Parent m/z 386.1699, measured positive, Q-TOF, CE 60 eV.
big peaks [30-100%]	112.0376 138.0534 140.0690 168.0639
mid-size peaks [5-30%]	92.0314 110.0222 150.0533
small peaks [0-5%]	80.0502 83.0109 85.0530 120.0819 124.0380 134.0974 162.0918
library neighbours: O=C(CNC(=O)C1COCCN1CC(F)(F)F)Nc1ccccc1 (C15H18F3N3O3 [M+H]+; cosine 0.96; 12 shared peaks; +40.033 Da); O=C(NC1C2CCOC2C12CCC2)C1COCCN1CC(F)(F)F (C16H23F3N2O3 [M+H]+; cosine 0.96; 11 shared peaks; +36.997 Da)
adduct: [M+H]+
formula: C18H22F3N3O3
fragments: 168.0639 C6H9F3NO+; 140.0690 C5H9F3N+; 138.0534 C5H7F3N+; 112.0376 C3H5F3N+; 92.0314 C3H4F2N+
groups: amide, lactam, tertiary amine, benzene ring, piperazine, morpholine, trifluoromethyl
smiles: Cc1ccc(N2CCN(C(=O)C3COCCN3CC(F)(F)F)CC2=O)cc1
name: 1-(4-methylphenyl)-4-[4-(2,2,2-trifluoroethyl)morpholine-3-carbonyl]piperazin-2-one
